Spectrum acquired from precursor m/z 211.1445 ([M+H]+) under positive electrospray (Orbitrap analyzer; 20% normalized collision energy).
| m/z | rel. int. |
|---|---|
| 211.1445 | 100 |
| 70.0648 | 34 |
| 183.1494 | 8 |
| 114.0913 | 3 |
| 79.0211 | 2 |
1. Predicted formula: C11H18N2O2
2. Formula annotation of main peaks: 183.1494 C10H19N2O+, 114.0913 C6H12NO+, 70.0648 C4H8N+
3. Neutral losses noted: CO (carbon monoxide) to 183.1494
4. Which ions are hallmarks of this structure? 70.0648 = pyrrolinium (proline/pyrrolidine immonium)
5. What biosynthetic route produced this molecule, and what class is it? Amino acids and Peptides > Small peptides
6. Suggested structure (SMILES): CC(C)CC1NC(=O)C2CCCN2C1=O
